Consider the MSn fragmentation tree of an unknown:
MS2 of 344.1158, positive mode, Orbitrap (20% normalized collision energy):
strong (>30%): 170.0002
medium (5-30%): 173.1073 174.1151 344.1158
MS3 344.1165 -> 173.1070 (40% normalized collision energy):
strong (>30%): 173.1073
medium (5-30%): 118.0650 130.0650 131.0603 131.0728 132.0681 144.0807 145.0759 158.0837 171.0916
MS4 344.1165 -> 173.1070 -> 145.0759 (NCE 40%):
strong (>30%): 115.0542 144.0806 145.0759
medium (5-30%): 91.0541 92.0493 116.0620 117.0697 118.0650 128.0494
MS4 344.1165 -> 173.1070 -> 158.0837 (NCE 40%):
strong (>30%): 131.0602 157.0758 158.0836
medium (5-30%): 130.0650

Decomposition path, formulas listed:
C18H19ClN3O2+ -(C7H6ClNO2)-> C11H13N2+ -(C2H4)-> C9H9N2+
C18H19ClN3O2+ -(C7H6ClNO2)-> C11H13N2+ -(CH3)-> C10H10N2+
Question: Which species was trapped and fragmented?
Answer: [M+H]+
Question: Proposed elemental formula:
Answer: C18H18ClN3O2
Question: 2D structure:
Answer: c12ccccc1N(C1CC1)CCN2C(=O)c1cnc(OC)c(Cl)c1
